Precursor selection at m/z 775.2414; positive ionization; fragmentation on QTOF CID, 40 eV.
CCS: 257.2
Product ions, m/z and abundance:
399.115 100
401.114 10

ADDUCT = [2M+Na]+
FORMULA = C19H21FN2O3S
